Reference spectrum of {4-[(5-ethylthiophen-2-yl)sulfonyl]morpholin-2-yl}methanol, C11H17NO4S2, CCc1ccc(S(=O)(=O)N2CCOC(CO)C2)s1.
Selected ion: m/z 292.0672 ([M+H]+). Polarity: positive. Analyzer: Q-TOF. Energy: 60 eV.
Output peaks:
pk 65.039 11 C5H5+, pk 67.055 7 C5H7+, pk 70.995 10, pk 77.039 51, pk 78.047 36, pk 84.003 3 C4H4S+, pk 85.011 17 C4H5S+, pk 86.061 2 C4H8NO+, pk 97.011 7 C5H5S+, pk 98.060 5 C5H8NO+, pk 99.027 100 C5H7S+, pk 109.011 3 C6H5S+, pk 110.019 4 C6H6S+, pk 111.027 3 C6H7S+, pk 127.021 3
CCS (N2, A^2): 159.2
